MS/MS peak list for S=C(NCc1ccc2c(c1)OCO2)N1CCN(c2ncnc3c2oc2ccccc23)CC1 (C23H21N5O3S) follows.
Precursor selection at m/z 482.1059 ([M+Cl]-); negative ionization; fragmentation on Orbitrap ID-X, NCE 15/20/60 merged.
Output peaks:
Mid-size peaks (5-30%): 184.0510	253.1083 | Big peaks (above 30% of base peak): 446.1278 [C23H20N5O3S-]
